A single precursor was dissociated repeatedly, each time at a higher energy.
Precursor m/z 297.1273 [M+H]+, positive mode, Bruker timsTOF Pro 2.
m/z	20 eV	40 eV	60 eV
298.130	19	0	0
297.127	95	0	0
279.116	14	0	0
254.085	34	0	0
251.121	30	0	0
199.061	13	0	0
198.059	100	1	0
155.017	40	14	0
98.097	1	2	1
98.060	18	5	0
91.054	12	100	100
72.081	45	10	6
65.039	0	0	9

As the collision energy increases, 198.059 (C9H12NO2S+) gives way to 91.054 (C7H7+) as the dominant ion.
Formula: C14H20N2O3S
Name: 3-methyl-N-[1-oxo-1-(pyrrolidin-1-yl)propan-2-yl]benzene-1-sulfonamide
Smiles: c1ccc(C)cc1S(=O)(=O)NC(C)C(=O)N1CCCC1
